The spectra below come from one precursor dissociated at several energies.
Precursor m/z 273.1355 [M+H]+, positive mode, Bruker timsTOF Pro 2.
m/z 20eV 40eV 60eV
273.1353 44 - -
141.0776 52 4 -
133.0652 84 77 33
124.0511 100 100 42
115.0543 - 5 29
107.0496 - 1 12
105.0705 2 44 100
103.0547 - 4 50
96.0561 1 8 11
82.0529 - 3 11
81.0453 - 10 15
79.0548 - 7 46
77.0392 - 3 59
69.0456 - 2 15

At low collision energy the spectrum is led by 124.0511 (C5H6N3O+); at high energy, 105.0705 (C8H9+) takes over.
FRAGMENTS	141.0776 C5H9N4O+, 133.0652 C9H9O+, 124.0511 C5H6N3O+, 115.0543 C9H7+, 107.0496 C7H7O+, 105.0705 C8H9+, 103.0547 C8H7+, 96.0561 C4H6N3+
FORMULA	C14H16N4O2
SMILES	Cn1cc(NC(=O)NC2CCc3c(O)cccc32)cn1
